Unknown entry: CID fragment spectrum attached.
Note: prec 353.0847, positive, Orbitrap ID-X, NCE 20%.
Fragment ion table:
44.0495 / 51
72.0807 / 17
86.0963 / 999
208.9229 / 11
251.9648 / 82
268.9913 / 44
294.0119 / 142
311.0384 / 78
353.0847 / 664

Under [M+H]+, neutral M equals 353.0847 - 1.0073 = 352.0774 Da.
Elemental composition C14H22Cl2N2O2S (-1.4 ppm, RDBE 4), picked from 65 formulas within 5 ppm.
Identify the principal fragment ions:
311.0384 C11H17Cl2N2O2S+, loss of propene (C3H6)
294.0119 C11H14Cl2NO2S+, loss of C3H9N
251.9648 C8H8Cl2NO2S+, loss of C6H15N
86.0963 C5H12N+, loss of C9H11Cl2NO2S
44.0495 C2H6N+, loss of C12H17Cl2NO2S
Substructure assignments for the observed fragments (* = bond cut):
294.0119 *CCN(C(C)C)S(=O)(=O)c1ccc(Cl)cc1Cl
86.0963 *CCNC(C)C
Result: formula C14H22Cl2N2O2S, SMILES Clc1ccc(S(=O)(=O)N(CCNC(C)C)C(C)C)c(Cl)c1
